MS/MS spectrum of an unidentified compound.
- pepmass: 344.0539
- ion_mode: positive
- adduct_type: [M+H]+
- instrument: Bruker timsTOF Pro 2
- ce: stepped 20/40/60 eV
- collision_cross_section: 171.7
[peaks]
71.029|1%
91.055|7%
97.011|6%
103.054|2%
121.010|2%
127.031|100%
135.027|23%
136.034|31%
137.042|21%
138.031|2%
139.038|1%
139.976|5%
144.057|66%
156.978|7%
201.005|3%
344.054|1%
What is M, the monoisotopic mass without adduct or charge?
343.0461
Precursor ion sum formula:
C13H15FN3O3S2+
Which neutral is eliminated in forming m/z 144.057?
C8H8O2S2
Which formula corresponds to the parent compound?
C13H14FN3O3S2
What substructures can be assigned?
amide; thiophene; pyrazole; aryl fluoride
Structure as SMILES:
Cc1[nH]nc(C(=O)NC2CC(C)S(=O)(=O)c3sccc32)c1F
